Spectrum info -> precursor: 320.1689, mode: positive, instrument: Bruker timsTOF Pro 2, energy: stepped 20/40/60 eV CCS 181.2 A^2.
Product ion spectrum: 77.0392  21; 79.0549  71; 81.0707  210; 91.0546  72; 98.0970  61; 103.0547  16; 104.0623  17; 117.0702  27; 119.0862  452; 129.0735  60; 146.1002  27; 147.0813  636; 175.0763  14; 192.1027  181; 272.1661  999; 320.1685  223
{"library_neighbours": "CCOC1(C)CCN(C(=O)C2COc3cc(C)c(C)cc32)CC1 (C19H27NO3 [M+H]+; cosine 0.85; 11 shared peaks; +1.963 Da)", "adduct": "[M+H]+", "neutral_mass": "319.1606", "formula": "C18H25NO2S", "groups": "amide, thioether, benzene ring", "smiles": "CSC1CCCC(NC(=O)C2Cc3cc(C)c(C)cc3O2)C1"}
